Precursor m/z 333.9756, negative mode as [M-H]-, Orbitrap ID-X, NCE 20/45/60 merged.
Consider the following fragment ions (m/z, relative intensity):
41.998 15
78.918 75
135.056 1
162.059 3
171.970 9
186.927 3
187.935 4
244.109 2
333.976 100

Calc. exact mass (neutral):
334.9827
Report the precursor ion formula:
C11H13BrNO4S-
Can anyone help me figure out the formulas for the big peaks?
187.935 C5H3BrNO2-; 171.970 C5H2NO4S-; 78.918 Br-; 41.998 CNO-
Give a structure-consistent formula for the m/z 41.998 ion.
CNO-
Lost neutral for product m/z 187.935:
C6H10O2S
Is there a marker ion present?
78.918 = bromide; 41.998 = cyanate
MolecularFormula:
C11H14BrNO4S
RDBE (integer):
5
Groups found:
amide, sulfonamide, furan, aryl bromide
Canonical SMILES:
O=C(NS(=O)(=O)C1CCCCC1)c1coc(Br)c1
